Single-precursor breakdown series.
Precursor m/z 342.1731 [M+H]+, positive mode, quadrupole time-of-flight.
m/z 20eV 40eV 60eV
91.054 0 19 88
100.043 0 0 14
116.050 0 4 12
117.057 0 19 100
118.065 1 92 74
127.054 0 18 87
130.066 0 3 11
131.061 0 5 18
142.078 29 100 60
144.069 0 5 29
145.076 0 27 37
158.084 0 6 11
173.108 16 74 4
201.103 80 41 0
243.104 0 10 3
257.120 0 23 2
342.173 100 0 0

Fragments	257.120 C14H14FN4+; 243.104 C13H12FN4+; 201.103 C12H13N2O+; 173.108 C11H13N2+; 145.076 C9H9N2+; 142.078 C6H9FN3+; 131.061 C8H7N2+; 118.065 C8H8N+
Formula	C18H20FN5O
Smiles	CCc1ncnc(NC2CC(=O)N(C3CC3)C2c2cccnc2)c1F
